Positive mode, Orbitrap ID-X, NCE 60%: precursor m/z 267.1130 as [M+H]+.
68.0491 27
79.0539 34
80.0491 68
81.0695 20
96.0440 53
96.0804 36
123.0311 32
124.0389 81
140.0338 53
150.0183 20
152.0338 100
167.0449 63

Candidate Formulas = C8H15F5N2O2 (+1.3 ppm), C13H15FN2O3 (-3.6 ppm), C11H15ClN6 (+4.0 ppm); 11 CHNOPSFCl formulas within 5 ppm
Formula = C13H15FN2O3
Fragments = 167.0449 C7H7N2O3+, 152.0338 C7H6NO3+, 124.0389 C6H6NO2+, 96.0440 C5H6NO+, 80.0491 C5H6N+
Smiles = O=C(O)c1cncc(C(=O)NC2CCCCC2F)c1
